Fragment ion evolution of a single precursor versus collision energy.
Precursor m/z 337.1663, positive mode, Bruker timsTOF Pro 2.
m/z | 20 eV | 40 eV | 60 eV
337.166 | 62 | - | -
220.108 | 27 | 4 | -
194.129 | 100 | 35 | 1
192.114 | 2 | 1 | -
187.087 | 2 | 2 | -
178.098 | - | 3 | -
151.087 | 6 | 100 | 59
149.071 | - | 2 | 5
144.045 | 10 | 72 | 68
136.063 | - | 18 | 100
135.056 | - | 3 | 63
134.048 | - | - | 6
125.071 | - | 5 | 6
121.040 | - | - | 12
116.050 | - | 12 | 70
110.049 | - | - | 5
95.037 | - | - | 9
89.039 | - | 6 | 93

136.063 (C7H8N2O+) becomes the base peak at high energy, while 194.129 (C10H16N3O+) holds that role at low energy.
- What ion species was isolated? [M+H]+
- Identify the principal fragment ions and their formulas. 220.108 C11H14N3O2+, 194.129 C10H16N3O+, 151.087 C8H11N2O+, 144.045 C9H6NO+, 136.063 C7H8N2O+, 135.056 C7H7N2O+, 121.040 C6H5N2O+, 116.050 C8H6N+
- Best-fit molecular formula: C19H20N4O2
- Structure, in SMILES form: COc1cccnc1N1CCN(C(=O)c2cc3ccccc3[nH]2)CC1
